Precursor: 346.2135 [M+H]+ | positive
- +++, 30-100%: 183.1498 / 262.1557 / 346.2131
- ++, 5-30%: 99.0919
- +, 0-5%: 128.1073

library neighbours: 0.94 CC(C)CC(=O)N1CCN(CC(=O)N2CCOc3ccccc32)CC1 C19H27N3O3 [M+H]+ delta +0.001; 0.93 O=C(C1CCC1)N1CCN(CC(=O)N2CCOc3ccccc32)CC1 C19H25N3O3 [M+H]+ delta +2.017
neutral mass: 345.2052
candidate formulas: C19H27N3O3 (+2.8 ppm), C17H29F2N3S (+3.5 ppm), C14H25F2N7O (-7.7 ppm), C16H28F5NO (-8.3 ppm), C24H27NO (-8.8 ppm); 27 CHNOPSFCl formulas within 10 ppm
formula: C19H27N3O3
fragments: 262.1557 C14H20N3O2+, 183.1498 C10H19N2O+, 99.0919 C5H11N2+
rdbe: 8
groups: amide, tertiary amine, benzene ring, piperazine
smiles: CCCCC(=O)N1CCN(CC(=O)N2CCOc3ccccc32)CC1
name: 1-{4-[2-(3,4-dihydro-2H-1,4-benzoxazin-4-yl)-2-oxoethyl]piperazin-1-yl}pentan-1-one
instrument: Bruker timsTOF Pro 2
collision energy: 20 eV
ccs: 193.2
